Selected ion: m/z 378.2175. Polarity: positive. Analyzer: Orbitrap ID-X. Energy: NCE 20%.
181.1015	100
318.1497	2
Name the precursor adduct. [M+H]+. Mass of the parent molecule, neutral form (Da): 377.2103. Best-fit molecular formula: C23H27N3O2. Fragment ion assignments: 181.1015 C14H13+. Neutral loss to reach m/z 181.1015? C9H15N3O2. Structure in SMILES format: COc1nc(OCc2cccc(-c3ccccc3)c2C)ccc1CNCCN.
